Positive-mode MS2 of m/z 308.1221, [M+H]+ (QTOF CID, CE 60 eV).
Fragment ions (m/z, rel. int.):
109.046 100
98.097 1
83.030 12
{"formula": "C15H18FN3OS", "diagnostic_ions": "109.046 = fluorobenzyl", "rdbe": "8", "smiles": "c1cccc(F)c1COC1CCN(Cc2nncs2)CC1"}
